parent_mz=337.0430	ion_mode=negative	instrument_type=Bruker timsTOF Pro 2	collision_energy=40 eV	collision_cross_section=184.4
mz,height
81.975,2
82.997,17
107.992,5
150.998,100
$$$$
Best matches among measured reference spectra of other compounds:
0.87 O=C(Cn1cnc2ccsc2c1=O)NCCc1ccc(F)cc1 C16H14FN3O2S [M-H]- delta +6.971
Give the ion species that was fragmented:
[M-H]-
Molecular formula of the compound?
C13H14N4O3S2
Fragment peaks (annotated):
150.998 C6H3N2OS-, 82.997 C4H3S-
Output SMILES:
N#CC1CCC(S(=O)(=O)NCc2noc(-c3cccs3)n2)C1
